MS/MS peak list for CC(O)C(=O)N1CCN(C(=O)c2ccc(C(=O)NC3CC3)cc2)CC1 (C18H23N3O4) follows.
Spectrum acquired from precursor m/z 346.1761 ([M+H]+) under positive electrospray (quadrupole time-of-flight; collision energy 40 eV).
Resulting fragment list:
104.0262:22 105.0337:12[C7H5O+] 115.0545:8 132.0212:14 133.0658:6 145.0529:6[C9H7NO+] 149.0242:5 160.0765:53[C10H10NO+] 188.0712:100[C11H10NO2+] 217.0973:5[C12H13N2O2+] 289.1192:28[C15H17N2O4+]
CCS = 210.7
